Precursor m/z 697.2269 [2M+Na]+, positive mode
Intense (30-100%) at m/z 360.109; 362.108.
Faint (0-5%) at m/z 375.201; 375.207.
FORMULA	C16H20ClN3O3
INSTRUMENT	Bruker timsTOF Pro 2
COLLISION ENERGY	20/40/60 eV combined
CCS	264.1
